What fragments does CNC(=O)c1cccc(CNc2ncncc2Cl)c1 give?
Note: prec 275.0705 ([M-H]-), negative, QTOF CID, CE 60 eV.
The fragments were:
strong (>30%): 92.0256
medium (5-30%): 125.9871 128.0023
weak (<5%): 65.0142 141.0465 166.0403
